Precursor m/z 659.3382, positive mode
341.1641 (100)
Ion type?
[2M+Na]+
What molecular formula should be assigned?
C18H23FN2O2
What's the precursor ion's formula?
C36H46F2N4NaO4+
Major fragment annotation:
341.1641 C18H23FN2NaO2+
rdbe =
8
Instrument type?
Bruker timsTOF Pro 2
Which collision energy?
20 eV
CCS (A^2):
249.1
